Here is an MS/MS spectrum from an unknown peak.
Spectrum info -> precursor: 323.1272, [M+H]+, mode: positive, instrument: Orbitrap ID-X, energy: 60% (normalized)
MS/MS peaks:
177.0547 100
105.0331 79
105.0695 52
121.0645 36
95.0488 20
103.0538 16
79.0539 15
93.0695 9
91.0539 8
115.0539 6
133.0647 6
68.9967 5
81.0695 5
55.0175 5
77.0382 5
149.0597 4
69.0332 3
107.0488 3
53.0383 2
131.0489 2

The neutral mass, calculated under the [M+H]+ assumption, is 323.1272 - 1.0073 = 322.1199 Da.
Q: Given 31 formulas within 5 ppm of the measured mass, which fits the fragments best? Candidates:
C15H19ClN4O2 +0.8 ppm, 100%
C14H19N4O3P +1.4 ppm, 100%
C20H18O4 -1.8 ppm, 100%
C13H15FN6O3 +3.0 ppm, 100%
C13H18N6O2S -3.9 ppm, 100%
Candidate C20H18O4 preferred (-1.8 ppm, RDBE 12); candidates such as C15H19ClN4O2 achieve the same coverage only with more heteroatom kinds.
Candidate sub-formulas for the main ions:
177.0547 C10H9O3+, loss of C10H10O
121.0645 C8H9O+, loss of C12H10O3
105.0695 C8H9+, loss of C12H10O4
105.0331 C7H5O+, loss of C13H14O3; benzoyl
103.0538 C8H7+, loss of C12H12O4
Which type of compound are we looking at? Organic oxygen compounds > Organooxygen compounds
It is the C20H18O4 compound drawn as CCC(Oc1ccc2c(C)cc(=O)oc2c1)C(=O)c1ccccc1.
